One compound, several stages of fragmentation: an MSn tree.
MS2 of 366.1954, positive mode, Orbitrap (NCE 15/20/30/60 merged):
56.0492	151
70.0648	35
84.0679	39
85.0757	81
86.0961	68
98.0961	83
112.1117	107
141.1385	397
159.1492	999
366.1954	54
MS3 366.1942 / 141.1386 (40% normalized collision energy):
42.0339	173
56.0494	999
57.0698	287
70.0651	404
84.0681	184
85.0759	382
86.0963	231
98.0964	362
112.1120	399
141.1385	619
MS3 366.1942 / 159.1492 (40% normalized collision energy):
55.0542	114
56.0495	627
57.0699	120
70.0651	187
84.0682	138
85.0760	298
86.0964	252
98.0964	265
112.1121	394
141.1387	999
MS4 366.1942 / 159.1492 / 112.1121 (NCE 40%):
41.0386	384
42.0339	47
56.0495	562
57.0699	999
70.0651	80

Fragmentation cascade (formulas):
C19H29ClN3O2+, minus C11H12ClNO2 gives C8H17N2+
C19H29ClN3O2+, minus C11H10ClNO gives C8H19N2O+, minus CH5NO gives C7H14N+
adduct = [M+H]+
formula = C19H28ClN3O2
smiles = CC(C)(O)CN1CCN(C(=O)NC2CC(c3ccc(Cl)cc3)C2)CC1
